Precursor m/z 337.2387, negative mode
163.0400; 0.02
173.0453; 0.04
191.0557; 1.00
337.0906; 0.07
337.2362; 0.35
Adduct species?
[M-H]-
Molecular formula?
C20H34O4
Instrument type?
Orbitrap ID-X
Which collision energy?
NCE 20%
